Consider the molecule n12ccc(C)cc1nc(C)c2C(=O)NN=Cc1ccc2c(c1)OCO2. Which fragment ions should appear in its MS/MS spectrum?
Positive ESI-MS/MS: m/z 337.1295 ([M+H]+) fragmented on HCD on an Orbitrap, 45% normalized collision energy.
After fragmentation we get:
147.091[100] C9H11N2+
188.082[23] C10H10N3O+
190.097[12] C10H12N3O+
145.076[9] C9H9N2+
189.090[8] C10H11N3O+
146.084[7] C9H10N2+
110.060[6]
133.076[5] C8H9N2+
172.087[4] C10H10N3+
173.071[4] C10H9N2O+
337.130[2] C18H17N4O3+
